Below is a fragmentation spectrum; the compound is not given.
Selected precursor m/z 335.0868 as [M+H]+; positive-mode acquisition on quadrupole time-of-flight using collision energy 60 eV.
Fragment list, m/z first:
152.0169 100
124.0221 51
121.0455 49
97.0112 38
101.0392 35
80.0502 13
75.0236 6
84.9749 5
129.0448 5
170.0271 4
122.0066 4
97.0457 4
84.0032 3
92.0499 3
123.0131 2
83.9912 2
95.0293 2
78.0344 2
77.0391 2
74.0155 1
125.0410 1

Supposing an [M+H]+ ion, M works out to 335.0868 - 1.0073 = 334.0795 Da.
Of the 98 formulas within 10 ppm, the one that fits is C16H15FN2O3S (+2.3 ppm, RDBE 10).
Product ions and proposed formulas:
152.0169 C7H6NOS+, loss of C9H10FNO2
121.0455 C8H6F+, loss of C8H10N2O3S
97.0457 C6H6F+, loss of C10H10N2O3S
Parts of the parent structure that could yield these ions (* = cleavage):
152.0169 *C(=O)c1csc(C2CC2)n1
121.0455 *CC(*)c1ccc(F)cc1
97.0457 *c1ccc(F)cc1
The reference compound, O=C(NCC(C(=O)O)c1ccc(F)cc1)c1csc(C2CC2)n1, has the formula C16H15FN2O3S.
Isomers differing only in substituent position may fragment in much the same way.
